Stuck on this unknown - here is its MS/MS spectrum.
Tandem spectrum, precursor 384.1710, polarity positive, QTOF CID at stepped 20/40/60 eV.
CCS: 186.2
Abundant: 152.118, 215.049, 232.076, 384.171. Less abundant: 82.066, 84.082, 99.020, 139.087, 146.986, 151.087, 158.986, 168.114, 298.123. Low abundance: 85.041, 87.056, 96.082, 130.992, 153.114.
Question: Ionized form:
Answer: [M+H]+
Question: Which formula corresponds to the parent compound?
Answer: C16H25N5O4S
Question: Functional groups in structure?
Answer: sulfonamide; urea; piperidine; pyrazole
Question: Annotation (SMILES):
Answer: CC1(C)COc2c(S(=O)(=O)N3CCCC(N4CCNC4=O)C3)cnn2C1
